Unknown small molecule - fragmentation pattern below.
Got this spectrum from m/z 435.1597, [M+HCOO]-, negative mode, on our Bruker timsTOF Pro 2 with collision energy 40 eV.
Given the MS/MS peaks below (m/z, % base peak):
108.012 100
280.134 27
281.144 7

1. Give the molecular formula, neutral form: C20H26N2O4S
2. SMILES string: Cc1oc(S(=O)(=O)N(C)C)cc1C(=O)NC1CCc2ccc(C(C)C)cc21
